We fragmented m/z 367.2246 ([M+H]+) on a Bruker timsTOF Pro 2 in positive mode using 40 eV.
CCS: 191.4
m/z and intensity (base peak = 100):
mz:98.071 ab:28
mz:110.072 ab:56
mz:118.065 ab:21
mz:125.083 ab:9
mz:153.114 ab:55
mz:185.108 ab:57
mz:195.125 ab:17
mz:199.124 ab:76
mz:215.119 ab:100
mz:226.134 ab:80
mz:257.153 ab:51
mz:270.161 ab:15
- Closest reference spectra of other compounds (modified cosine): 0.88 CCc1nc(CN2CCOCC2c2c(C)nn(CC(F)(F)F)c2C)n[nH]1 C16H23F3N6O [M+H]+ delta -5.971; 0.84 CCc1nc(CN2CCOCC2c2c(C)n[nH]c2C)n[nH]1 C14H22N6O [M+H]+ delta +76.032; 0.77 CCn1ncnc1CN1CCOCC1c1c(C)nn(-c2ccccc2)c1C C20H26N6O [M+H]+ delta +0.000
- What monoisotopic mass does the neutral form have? 366.2168
- Give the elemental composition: C20H26N6O
- Major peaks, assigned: 226.134 C14H16N3+, 215.119 C13H15N2O+, 199.124 C13H15N2+, 185.108 C12H13N2+, 110.072 C5H8N3+
- Structural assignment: c1cccc(-n2nc(C)c(C3COCCN3Cc3n[nH]c(CC)n3)c2C)c1
